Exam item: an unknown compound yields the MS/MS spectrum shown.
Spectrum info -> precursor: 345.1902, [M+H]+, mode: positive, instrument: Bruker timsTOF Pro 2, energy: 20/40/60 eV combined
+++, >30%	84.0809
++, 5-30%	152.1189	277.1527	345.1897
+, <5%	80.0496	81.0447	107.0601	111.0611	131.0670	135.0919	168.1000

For [M+H]+ the neutral molecule weighs 345.1902 - 1.0073 = 344.1829.
Formula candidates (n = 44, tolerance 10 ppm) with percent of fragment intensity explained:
C11H21FN10O2 -1.1 ppm, 100%
C16H23F3N4O +1.5 ppm, 100%
C14H20N10O +2.2 ppm, 99%
Fragments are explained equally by C16H23F3N4O and C11H21FN10O2; identified formula C16H23F3N4O (+1.5 ppm, RDBE 6).
Sub-formulas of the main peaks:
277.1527 C13H20F3N2O+, loss of C3H4N2
135.0919 C8H11N2+, loss of C8H13F3N2O
84.0809 C5H10N+, loss of C11H14F3N3O; tetrahydropyridinium (piperidine type)
81.0447 C4H5N2+, loss of C12H19F3N2O
Compound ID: 2-(1H-pyrazol-4-yl)-N-[4-(trifluoromethyl)cyclohexyl]piperidine-1-carboxamide; molecular formula C16H23F3N4O; SMILES O=C(NC1CCC(C(F)(F)F)CC1)N1CCCCC1c1cn[nH]c1
